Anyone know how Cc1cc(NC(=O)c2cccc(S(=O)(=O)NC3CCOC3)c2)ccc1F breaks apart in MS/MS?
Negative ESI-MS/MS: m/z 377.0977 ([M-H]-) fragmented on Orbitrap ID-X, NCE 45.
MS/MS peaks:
big peaks (30-100%): 150.0231 [C4H8NO3S-]
mid-size peaks (5-30%): 64.9699 [HO2S-]; 226.0548 [C10H12NO3S-]
small peaks (0-5%): 377.0980 [C18H18FN2O4S-]; 228.0836 [C14H11FNO-]; 307.0556 [C14H12FN2O3S-]; 63.9623 [O2S-]
